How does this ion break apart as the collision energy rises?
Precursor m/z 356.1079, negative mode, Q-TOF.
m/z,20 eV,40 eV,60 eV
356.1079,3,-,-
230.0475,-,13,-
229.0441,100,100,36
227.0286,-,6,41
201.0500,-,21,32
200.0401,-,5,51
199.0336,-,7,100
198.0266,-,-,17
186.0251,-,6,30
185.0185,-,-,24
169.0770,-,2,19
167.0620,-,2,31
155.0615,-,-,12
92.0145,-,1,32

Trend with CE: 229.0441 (C12H9N2OS-) dominant early, 199.0336 (C11H7N2S-) dominant late.
Q: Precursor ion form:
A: [M-H]-
Q: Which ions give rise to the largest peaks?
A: 229.0441 C12H9N2OS-, 227.0286 C12H7N2OS-, 201.0500 C11H9N2S-, 199.0336 C11H7N2S-, 198.0266 C11H6N2S-, 185.0185 C10H5N2S-
Q: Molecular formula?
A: C18H19N3O3S
Q: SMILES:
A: Cc1nc(-c2ccco2)nc2sc(C(=O)NCC3CCOC3)c(C)c12
